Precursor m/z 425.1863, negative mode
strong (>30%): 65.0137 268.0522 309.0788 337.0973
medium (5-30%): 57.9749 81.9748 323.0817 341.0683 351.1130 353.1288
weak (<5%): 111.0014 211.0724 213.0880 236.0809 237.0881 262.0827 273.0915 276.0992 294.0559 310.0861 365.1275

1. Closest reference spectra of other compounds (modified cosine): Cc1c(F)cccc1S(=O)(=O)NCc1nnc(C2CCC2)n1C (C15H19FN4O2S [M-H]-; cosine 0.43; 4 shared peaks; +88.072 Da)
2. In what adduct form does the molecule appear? [M-H]-
3. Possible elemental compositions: C20H31F4O3P (-2.6 ppm), C20H31FN4OS2 (+2.9 ppm), C20H26N8OS (-3.4 ppm); 69 CHNOPSFCl formulas within 5 ppm
4. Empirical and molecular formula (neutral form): C20H26N8OS
5. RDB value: 12
6. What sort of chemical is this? Imidazopyrazines
7. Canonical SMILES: CCN(Cc1cc(Nc2nc(C)cn3c(-c4cn[nH]c4)cnc23)sn1)C(C)(C)CO
8. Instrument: Orbitrap ID-X
9. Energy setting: 60% (normalized)
